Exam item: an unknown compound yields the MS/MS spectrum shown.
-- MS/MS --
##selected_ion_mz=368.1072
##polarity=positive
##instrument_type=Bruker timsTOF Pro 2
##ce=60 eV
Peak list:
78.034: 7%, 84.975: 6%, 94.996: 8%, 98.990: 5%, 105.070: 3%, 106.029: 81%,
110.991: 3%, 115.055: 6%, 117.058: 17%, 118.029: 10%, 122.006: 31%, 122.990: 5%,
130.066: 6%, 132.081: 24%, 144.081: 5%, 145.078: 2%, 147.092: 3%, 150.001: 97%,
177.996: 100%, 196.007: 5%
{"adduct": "[M+H]+", "formula": "C19H17N3O3S", "groups": "amide, benzene ring, furan, thiazole", "smiles": "CC(=O)Nc1cccc2c1CCN(C(=O)c1csc(-c3ccoc3)n1)C2"}
